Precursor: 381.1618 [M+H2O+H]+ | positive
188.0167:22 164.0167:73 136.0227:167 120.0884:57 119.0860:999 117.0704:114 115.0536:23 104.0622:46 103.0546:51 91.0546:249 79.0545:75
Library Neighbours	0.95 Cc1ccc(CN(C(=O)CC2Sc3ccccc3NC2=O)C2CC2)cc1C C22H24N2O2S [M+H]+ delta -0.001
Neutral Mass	362.1431
Formula	C22H19FN2O2
Precursor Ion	C22H22FN2O3+
Fragments	119.0860 C9H11+; 117.0704 C9H9+; 103.0546 C8H7+; 91.0546 C7H7+; 79.0545 C6H7+
Rdbe	14
Smiles	c1cc(C(=O)NC2CC2c2cccc(F)c2)c(=O)n(Cc2ccccc2)c1
Instrument	Bruker timsTOF Pro 2
Collision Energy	60 eV
Ccs	185.9
